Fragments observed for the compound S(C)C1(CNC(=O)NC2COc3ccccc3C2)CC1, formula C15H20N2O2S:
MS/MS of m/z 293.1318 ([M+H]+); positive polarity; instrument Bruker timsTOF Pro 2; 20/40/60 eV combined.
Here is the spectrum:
tall (30-100%): [101.0424 [C5H9S+]; 105.0704 [C8H9+]; 118.0690 [C5H12NS+]; 133.0651 [C9H9O+]; 150.0918 [C9H12NO+]]
medium (5-30%): [70.0658 [C4H8N+]; 73.0113 [C3H5S+]; 77.0392 [C6H5+]; 79.0549 [C6H7+]; 103.0546 [C8H7+]]
short (0-5%): [67.0547 [C5H7+]; 293.1320 [C15H21N2O2S+]]
